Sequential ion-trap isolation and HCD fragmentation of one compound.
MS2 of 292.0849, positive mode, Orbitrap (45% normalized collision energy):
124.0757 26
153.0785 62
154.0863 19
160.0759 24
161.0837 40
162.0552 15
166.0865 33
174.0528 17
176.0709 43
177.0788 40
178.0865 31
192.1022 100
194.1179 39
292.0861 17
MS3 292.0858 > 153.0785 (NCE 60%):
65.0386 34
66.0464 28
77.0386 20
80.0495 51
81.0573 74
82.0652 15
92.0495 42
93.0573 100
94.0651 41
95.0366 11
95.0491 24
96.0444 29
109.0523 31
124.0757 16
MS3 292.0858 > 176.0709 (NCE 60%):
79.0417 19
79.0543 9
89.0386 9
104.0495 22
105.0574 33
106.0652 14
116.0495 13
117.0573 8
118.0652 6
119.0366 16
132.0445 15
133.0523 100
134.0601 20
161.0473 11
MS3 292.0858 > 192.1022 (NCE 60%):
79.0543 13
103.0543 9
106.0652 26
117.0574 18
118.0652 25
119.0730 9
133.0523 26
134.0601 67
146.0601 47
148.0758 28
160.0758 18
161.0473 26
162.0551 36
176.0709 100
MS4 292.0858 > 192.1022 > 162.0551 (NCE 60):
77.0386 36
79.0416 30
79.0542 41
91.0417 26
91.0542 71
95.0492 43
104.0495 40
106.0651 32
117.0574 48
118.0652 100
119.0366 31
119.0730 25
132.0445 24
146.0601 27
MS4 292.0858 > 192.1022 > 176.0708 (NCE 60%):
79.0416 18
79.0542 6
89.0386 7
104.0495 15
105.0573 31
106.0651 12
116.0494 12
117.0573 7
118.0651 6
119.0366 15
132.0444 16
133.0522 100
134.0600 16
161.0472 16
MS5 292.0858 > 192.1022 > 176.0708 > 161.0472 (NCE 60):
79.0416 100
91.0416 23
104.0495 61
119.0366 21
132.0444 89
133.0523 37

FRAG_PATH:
C11H18NO6S+ -(C3H7O4S)-> C8H11NO2+
C11H18NO6S+ -(CH8O4S)-> C10H10NO2+
C11H18NO6S+ -(H4O4S)-> C11H14NO2+ -(C2H6)-> C9H8NO2+
C11H18NO6S+ -(H4O4S)-> C11H14NO2+ -(CH4)-> C10H10NO2+ -(CH3)-> C9H7NO2+
Q: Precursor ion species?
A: [M+H]+
Q: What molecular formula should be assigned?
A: C11H17NO6S
Q: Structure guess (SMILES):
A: COc1cc(NCC(O)CS(=O)(=O)O)cc(OC)c1
